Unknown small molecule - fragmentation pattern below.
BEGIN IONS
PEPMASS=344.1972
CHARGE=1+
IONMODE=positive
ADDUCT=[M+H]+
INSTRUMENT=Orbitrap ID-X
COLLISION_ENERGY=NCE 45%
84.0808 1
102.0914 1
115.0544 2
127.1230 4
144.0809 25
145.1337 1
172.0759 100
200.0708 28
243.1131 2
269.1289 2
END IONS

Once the [M+H]+ adduct is accounted for, M = 344.1972 - 1.0073 = 343.1899 Da.
5 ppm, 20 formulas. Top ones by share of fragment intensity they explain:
C11H27ClFN7O2 +0.1 ppm, 24%
C10H27FN7O3P +0.6 ppm, 84%
C19H25N3O3 +1.0 ppm, 100%
C9H23F2N9O3 +2.1 ppm, 99%
C13H26N7O2P +4.0 ppm, 24%
Result: C19H25N3O3 (+1.0 ppm, RDBE 9). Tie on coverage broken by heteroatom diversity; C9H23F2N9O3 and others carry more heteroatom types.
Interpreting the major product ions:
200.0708 C12H10NO2+, loss of C7H16N2O
172.0759 C11H10NO+, loss of C8H16N2O2
144.0809 C10H10N+, loss of C9H16N2O3
127.1230 C7H15N2+, loss of C12H11NO3
Cleavage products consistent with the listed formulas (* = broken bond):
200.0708 *C(=O)c1c(C)c(=O)n(C)c2ccccc12
172.0759 *c1c(C)c(=O)n(C)c2ccccc12
127.1230 *C(C)CN1CCN(*)CC1
All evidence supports C19H25N3O3 with the connectivity Cc1c(C(=O)N2CCN(CC(C)O)CC2)c2ccccc2n(C)c1=O.
